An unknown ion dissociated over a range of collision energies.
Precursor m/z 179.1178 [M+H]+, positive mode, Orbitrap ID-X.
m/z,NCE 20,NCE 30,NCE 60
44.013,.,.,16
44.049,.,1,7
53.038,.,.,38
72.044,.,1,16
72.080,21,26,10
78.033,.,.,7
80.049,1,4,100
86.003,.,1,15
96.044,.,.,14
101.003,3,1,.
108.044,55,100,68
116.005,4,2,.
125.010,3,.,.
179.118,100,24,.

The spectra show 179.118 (C10H15N2O+) as the strongest signal at low energy, with 80.049 (C5H6N+) taking its place at high energy.
Top-ranked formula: C10H14N2O. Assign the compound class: Organoheterocyclic compounds > Pyridines and derivatives > Pyridinecarboxylic acids and derivatives. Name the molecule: Nikethamide. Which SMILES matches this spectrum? c1ncccc1C(=O)N(CC)CC.
